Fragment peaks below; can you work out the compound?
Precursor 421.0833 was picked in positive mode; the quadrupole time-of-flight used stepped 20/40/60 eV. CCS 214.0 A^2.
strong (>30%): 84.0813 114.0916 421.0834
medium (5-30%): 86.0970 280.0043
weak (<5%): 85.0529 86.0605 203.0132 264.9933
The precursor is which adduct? [M+H]+. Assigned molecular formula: C19H18Cl2N4O3. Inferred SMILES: CCN1CCOC(c2nc(-c3ccc(Oc4cccc(Cl)c4Cl)nc3)no2)C1.
